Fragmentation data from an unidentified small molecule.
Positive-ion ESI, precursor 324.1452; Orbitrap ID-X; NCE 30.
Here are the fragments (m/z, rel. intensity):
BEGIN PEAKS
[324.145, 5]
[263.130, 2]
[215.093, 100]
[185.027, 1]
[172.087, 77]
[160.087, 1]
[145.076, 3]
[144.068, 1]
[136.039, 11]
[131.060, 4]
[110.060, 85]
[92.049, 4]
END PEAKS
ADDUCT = [M+H]+
NEUTRAL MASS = 323.1382
PRECURSOR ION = C17H18N5O2+
FRAGMENTS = 215.093 C11H11N4O+, 172.087 C10H10N3+, 110.060 C6H8NO+
FORMULA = C17H17N5O2
RDBE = 12
GROUPS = carbamate; pyridine; pyrazole
SMILES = Cn1cc(-c2ncccc2CNC(=O)OCc2ccccn2)cn1
